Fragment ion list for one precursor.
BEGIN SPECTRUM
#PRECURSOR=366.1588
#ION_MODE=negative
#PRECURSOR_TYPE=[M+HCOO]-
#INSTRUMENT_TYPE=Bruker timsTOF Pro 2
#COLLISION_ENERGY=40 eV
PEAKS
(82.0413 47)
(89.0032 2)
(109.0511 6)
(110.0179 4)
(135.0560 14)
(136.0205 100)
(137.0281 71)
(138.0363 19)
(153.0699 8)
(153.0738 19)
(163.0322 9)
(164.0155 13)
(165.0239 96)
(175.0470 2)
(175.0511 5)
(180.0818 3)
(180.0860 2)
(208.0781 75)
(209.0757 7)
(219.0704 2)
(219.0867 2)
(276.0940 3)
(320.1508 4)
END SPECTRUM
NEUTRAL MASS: 321.1601
PRECURSOR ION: C16H21FN5O4-
FRAGMENTS: 208.0781 C11H11FNO2-, 136.0205 C7H3FNO-, 82.0413 C3H4N3-
FORMULA: C15H20FN5O2
RDBE: 8
GROUPS: urea, benzene ring, aryl fluoride
SMILES: CC(C)Oc1ccc(CNC(=O)NCc2ncnn2C)cc1F
NAME: 1-{[3-fluoro-4-(propan-2-yloxy)phenyl]methyl}-3-[(1-methyl-1H-1,2,4-triazol-5-yl)methyl]urea
